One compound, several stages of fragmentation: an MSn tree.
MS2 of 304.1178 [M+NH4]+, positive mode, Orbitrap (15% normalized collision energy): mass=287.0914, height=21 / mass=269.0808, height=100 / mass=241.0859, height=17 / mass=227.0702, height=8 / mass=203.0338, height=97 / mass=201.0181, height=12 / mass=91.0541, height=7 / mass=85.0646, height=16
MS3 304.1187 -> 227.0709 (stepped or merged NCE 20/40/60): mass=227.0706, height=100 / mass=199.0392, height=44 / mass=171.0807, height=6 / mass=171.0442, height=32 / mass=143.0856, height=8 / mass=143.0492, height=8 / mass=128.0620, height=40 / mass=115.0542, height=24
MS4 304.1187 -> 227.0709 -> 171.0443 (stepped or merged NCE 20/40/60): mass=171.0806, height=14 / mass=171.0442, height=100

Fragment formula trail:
C16H18NO5+ -(C2H7NO2)-> C14H11O3+ -(C3H4O)-> C11H7O2+
1. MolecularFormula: C16H14O5
2. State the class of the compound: Phenylpropanoids and polyketides > Coumarins and derivatives > Furanocoumarins
3. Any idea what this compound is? Heraclenin
4. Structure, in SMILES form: CC1(C)OC1COc1c2occc2cc2ccc(=O)oc12
5. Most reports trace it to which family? Apiaceae
